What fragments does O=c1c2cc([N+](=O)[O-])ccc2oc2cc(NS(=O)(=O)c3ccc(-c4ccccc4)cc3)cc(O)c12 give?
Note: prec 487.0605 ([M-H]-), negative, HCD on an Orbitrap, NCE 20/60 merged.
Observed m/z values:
487.0583 100 = C25H15N2O7S-
243.0164 15
270.0272 11 = C13H6N2O5-
441.0656 9 = C25H15NO5S-
377.1039 8
271.0350 7 = C13H7N2O5-
423.0967 4
169.0657 3 = C12H9O-
473.0551 3
376.0961 3
225.0425 3
365.1039 2
213.0189 2
